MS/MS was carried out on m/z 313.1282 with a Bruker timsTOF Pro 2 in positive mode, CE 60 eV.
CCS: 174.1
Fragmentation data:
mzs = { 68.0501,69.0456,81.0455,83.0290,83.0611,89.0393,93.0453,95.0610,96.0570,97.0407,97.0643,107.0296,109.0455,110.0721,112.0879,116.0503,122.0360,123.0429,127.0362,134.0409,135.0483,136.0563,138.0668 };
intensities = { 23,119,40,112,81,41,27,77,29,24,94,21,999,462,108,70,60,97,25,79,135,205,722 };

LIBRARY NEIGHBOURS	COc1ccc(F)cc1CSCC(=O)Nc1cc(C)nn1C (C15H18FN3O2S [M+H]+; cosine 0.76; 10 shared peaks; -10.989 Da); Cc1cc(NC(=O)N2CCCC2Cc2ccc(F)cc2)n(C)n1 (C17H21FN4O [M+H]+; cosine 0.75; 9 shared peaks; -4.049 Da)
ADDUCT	[M+H]+
NEUTRAL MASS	312.1198
FORMULA	C14H15F3N4O
FRAGMENTS	138.0668 C6H8N3O+, 136.0563 C8H7FN+, 122.0360 C5H4N3O+, 112.0879 C5H10N3+, 83.0611 C4H7N2+
SMILES	Cc1cc(NC(=O)NCC(F)(F)c2cccc(F)c2)nn1C
